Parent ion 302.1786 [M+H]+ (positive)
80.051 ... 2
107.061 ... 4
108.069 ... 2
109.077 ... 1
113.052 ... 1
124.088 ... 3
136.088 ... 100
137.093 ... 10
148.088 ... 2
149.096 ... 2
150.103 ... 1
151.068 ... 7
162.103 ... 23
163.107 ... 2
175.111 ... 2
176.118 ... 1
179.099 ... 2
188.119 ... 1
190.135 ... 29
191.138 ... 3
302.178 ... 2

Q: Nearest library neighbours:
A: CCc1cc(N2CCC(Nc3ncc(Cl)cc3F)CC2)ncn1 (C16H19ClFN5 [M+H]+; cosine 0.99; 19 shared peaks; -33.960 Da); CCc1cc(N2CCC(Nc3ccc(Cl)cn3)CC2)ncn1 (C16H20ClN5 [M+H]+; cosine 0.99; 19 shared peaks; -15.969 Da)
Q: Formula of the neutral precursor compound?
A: C16H20FN5
Q: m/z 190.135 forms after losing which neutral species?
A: C5H5FN2
Q: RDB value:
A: 9
Q: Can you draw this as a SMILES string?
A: CCc1cc(N2CCC(Nc3ccc(F)cn3)CC2)ncn1
Q: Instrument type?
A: Bruker timsTOF Pro 2
Q: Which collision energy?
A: 40 eV
Q: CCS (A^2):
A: 177.8
